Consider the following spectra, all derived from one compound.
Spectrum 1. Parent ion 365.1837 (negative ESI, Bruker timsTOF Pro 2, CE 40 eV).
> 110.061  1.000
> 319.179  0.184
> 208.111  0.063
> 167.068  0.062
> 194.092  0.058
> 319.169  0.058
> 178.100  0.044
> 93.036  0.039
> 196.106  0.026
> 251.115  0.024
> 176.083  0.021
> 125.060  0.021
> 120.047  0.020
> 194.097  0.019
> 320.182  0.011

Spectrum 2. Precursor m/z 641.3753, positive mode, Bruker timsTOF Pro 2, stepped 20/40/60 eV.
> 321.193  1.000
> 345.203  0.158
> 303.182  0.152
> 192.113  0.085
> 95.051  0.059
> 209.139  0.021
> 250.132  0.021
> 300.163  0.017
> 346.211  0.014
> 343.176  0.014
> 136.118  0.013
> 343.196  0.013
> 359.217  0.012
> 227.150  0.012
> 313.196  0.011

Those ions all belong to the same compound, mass 320.1855 from 365.1837 as [M+HCOO]-; 320.1840 from 641.3753 as [2M+H]+.
Chemical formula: C16H24N4O3
Main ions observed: from the [M+HCOO]- precursor, 319.179 C16H23N4O3-, 194.092 C9H12N3O2-, 178.100 C9H12N3O-, 110.061 C6H8NO-, 93.036 C6H5O-
Assigned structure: Cn1nc(C2CC(O)C(CNC(=O)C=C3CCC3)C2)n(C)c1=O
